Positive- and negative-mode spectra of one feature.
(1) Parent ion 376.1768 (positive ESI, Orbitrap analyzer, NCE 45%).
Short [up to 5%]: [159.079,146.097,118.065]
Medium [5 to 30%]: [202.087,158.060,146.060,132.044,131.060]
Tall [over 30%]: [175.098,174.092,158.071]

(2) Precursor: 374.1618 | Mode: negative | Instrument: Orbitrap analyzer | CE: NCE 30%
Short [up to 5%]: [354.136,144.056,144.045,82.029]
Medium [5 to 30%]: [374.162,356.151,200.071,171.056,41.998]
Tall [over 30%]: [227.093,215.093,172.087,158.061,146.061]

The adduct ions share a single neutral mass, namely 375.1695 from 376.1768 as [M+H]+; 375.1691 from 374.1618 as [M-H]-.
Q: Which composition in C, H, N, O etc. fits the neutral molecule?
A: C21H21N5O2
Q: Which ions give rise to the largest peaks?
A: from the [M+H]+ precursor, 202.087 C12H12NO2+; 175.098 C9H11N4+; 174.092 C11H12NO+; 158.071 C9H8N3+; 158.060 C10H8NO+
Q: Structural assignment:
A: O=C(CCC1Cc2ccccc2NC1=O)NCc1ccc(-n2ccnc2)nc1
